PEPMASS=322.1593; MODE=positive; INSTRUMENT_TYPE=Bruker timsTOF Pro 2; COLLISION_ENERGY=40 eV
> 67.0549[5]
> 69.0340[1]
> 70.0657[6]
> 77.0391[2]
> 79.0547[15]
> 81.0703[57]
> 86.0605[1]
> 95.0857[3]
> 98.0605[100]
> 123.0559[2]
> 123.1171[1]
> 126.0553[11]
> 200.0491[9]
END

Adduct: [M+H]+
Formula: C16H23N3O2S
Smiles: C=CCC1(CSc2nnc(CN3CCCC3=O)o2)CCCC1
Name: 1-{[5-({[1-(prop-2-en-1-yl)cyclopentyl]methyl}sulfanyl)-1,3,4-oxadiazol-2-yl]methyl}pyrrolidin-2-one
